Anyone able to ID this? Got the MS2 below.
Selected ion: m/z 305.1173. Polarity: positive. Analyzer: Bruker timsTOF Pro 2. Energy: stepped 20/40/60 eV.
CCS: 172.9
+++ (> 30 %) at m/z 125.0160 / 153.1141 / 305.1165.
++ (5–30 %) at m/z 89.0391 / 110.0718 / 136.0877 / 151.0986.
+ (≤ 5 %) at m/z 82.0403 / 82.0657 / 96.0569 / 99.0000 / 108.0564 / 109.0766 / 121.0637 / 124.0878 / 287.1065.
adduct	[M+H]+
neutral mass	304.1091
precursor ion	C15H18ClN4O+
fragments	153.1141 C7H13N4+, 151.0986 C7H11N4+, 125.0160 C7H6Cl+
diagnostic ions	125.0160 = chlorobenzyl
formula	C15H17ClN4O
rdbe	9
groups	amide; benzene ring; piperidine; aryl chloride
smiles	O=C(Cc1ccc(Cl)cc1)N1CCC(c2nnc[nH]2)CC1
